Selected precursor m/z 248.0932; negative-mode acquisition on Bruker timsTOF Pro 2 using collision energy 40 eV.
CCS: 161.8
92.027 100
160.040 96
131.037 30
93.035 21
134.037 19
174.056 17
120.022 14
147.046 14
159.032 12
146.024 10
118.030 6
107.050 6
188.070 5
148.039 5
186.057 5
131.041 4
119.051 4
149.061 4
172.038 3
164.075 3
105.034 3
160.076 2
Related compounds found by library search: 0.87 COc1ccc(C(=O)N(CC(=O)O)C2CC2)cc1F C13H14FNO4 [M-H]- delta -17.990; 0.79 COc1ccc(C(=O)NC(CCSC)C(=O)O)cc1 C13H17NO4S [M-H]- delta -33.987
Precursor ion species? [M-H]-
Based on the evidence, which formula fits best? C13H15NO4
Annotate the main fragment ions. 160.040 C9H6NO2-, 93.035 C6H5O-, 92.027 C6H4O-
What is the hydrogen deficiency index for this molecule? 7
Which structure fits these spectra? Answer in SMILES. COc1ccc(C(=O)N(CC(=O)O)C2CC2)cc1
